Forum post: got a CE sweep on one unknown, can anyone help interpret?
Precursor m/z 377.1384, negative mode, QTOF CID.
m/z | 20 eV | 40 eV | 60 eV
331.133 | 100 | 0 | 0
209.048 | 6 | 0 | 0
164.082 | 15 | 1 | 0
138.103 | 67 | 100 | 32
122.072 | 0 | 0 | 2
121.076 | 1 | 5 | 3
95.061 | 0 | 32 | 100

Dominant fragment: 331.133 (C17H20ClN4O-) at low energy, 95.061 (C5H7N2-) at high energy.
Adduct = [M+HCOO]-
Fragments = 331.133 C17H20ClN4O-; 164.082 C8H10N3O-; 138.103 C7H12N3-; 95.061 C5H7N2-
Formula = C17H21ClN4O
Smiles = Cc1cc(CC(C)NC(=O)NC2CCc3c(Cl)cccc32)n[nH]1
